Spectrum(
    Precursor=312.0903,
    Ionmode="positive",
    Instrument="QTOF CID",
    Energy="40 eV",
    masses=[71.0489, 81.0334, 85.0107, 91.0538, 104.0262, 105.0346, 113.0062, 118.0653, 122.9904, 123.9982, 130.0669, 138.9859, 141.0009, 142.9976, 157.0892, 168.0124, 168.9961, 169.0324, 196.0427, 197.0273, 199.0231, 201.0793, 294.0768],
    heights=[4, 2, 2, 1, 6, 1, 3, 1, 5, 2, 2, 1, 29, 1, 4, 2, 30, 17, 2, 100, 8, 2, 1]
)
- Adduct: [M+H]+
- Anyone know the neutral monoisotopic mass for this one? 311.0827
- Annotated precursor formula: C14H18NO5S+
- Main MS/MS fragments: 197.0273 C9H9O3S+, 169.0324 C8H9O2S+, 168.9961 C7H5O3S+, 141.0009 C6H5O2S+, 104.0262 C7H4O+
- Give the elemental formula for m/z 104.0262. C7H4O+
- Proposed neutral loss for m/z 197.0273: C5H9NO2
- Formula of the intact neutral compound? C14H17NO5S
- Index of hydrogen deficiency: 7
- Contained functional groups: carboxylic acid; amide; benzene ring
- Proposed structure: CCS(=O)(=O)c1cccc(C(=O)NC2CC(C(=O)O)C2)c1
